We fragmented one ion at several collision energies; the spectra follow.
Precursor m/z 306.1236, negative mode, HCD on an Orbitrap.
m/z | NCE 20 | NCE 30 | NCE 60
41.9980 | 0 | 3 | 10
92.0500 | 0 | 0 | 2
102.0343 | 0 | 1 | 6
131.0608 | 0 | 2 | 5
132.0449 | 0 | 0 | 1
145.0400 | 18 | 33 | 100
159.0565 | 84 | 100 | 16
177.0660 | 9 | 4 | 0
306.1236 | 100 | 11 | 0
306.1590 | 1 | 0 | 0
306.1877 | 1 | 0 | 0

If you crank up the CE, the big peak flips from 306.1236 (C18H16N3O2-) to 145.0400 (C8H5N2O-).
Ion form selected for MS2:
[M-H]-
What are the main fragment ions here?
159.0565 C9H7N2O-, 145.0400 C8H5N2O-, 41.9980 CNO-
What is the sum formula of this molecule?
C18H17N3O2
Output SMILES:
C(C(=O)Nc1cc(C)cc(C)c1)n1cnc2ccccc2c1=O
